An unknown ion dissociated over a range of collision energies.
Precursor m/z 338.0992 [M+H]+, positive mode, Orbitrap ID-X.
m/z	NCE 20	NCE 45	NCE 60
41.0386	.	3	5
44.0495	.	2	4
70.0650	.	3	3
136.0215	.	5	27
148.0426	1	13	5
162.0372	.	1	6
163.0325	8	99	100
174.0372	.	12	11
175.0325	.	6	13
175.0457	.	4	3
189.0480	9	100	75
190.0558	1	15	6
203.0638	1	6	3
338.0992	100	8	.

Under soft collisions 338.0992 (C15H20N3O2S2+) leads; under hard collisions 163.0325 (C8H7N2S+) leads.
FRAGMENTS: 190.0558 C10H10N2S+, 189.0480 C10H9N2S+, 175.0325 C9H7N2S+, 174.0372 C10H8NS+, 163.0325 C8H7N2S+, 148.0426 C5H10NO2S+, 136.0215 C7H6NS+
FORMULA: C15H19N3O2S2
SMILES: c1cccc2nc(N3CC(CN(C)S(=O)(=O)C4CC4)C3)sc12
